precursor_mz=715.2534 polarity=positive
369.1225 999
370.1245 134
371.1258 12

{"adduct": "[2M+Na]+", "neutral_mass": "346.1317", "formula": "C21H18N2O3", "instrument": "Bruker timsTOF Pro 2", "collision_energy": "60 eV", "ccs": "253.1"}
